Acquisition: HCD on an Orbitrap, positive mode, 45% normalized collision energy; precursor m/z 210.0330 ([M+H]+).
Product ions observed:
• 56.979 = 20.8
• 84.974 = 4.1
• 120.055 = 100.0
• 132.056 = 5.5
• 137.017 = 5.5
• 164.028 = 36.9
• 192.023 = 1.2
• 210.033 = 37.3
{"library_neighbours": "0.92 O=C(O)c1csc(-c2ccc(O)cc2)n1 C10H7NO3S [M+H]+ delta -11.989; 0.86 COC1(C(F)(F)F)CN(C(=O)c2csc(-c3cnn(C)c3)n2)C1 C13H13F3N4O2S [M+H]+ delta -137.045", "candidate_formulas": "C8H7N3O2S (-0.8 ppm), C6HF2N7 (-2.0 ppm), C8H4F5N (-3.2 ppm), C5H5F2N3O4 (+4.4 ppm); 6 CHNOPSFCl formulas within 5 ppm", "formula": "C8H7N3O2S", "fragments": "164.028 C7H6N3S+", "smiles": "c1(-c2nc(C(=O)O)cs2)cnn(C)c1"}
